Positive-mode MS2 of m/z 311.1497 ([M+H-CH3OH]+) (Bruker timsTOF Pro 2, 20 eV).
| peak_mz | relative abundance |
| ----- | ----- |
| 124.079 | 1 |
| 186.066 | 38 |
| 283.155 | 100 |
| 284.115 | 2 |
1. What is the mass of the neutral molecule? 342.1692
2. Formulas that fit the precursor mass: C18H30O2S2 (-0.2 ppm), C18H22N4O3 (-1.6 ppm), C16H21F3N4O (+5.5 ppm), C21H26O2S (+9.6 ppm); 49 CHNOPSFCl formulas within 10 ppm
3. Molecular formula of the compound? C18H22N4O3
4. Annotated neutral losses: CO (carbon monoxide) to 283.155
5. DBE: 10
6. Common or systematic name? methyl 1-(5-methyl-2-phenyl-2H-1,2,3-triazole-4-amido)cyclohexane-1-carboxylate
7. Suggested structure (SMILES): C(=O)(OC)C1(NC(=O)c2nn(-c3ccccc3)nc2C)CCCCC1
